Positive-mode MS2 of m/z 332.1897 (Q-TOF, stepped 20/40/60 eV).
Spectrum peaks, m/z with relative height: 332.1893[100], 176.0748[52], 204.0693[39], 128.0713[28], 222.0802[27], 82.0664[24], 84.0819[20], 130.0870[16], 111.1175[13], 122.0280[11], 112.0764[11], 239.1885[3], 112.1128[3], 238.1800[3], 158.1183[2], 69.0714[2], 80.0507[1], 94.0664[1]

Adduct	[M+H]+
Formula	C16H29NO4S
Smiles	CCC1CCCCC1OC(=O)C1CCN(S(=O)(=O)CC)CC1
